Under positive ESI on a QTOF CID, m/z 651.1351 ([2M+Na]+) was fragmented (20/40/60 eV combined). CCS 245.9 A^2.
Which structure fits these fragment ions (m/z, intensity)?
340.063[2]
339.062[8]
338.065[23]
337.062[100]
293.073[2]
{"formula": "C16H14N2O3S"}
